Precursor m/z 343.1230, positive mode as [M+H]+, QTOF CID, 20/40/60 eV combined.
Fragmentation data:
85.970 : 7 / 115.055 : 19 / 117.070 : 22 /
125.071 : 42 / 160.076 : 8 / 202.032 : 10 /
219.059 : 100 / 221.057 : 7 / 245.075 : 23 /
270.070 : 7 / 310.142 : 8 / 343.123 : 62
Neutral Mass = 342.1150
Precursor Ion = C17H19N4O2S+
Fragments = 245.075 C13H13N2OS+; 219.059 C11H11N2OS+; 202.032 C11H8NOS+; 125.071 C6H9N2O+
Formula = C17H18N4O2S
Rdbe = 11
Groups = thioether, benzene ring, pyrimidine
Name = 2-{[1-(5-ethyl-1,3,4-oxadiazol-2-yl)ethyl]sulfanyl}-5-methyl-6-phenyl-1,4-dihydropyrimidin-4-one
Smiles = CCc1nnc(C(C)Sc2nc(=O)c(C)c(-c3ccccc3)[nH]2)o1
